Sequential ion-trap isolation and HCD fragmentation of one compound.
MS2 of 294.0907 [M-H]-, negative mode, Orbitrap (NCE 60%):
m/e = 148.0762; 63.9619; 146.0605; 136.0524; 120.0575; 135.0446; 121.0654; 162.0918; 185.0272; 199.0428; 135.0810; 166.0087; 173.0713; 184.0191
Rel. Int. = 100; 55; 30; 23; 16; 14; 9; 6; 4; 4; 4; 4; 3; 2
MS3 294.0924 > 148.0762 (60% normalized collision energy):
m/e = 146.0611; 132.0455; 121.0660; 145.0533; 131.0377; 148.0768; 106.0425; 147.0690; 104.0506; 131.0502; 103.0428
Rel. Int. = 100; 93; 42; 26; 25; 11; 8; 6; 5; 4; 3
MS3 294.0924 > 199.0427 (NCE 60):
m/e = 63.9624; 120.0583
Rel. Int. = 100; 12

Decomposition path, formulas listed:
C13H16N3O3S- -(C4H5N3)-> C9H11O3S-
FORMULA	C13H17N3O3S
SMILES	c1(C)[nH]ncc1NS(=O)(=O)c1cc(C)c(OC)cc1C
